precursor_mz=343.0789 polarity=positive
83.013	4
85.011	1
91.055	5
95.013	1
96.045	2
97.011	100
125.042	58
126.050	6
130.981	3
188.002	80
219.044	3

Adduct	[M+H]+
Candidate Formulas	C11H11FN6O6 (-2.3 ppm), C14H18N2O4S2 (+2.4 ppm), C11H16F2N2O6S (+5.6 ppm), C19H16Cl2N2 (+7.5 ppm), C11H20Cl2N4O2S (+9.4 ppm); 109 CHNOPSFCl formulas within 10 ppm
Formula	C14H18N2O4S2
Smiles	CNS(=O)(=O)c1cc(C(=O)N(C)C(C)Cc2cccs2)co1
Name	N-methyl-5-(methylsulfamoyl)-N-[1-(thiophen-2-yl)propan-2-yl]furan-3-carboxamide
Instrument	Bruker timsTOF Pro 2
Collision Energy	40 eV
Ccs	175.5
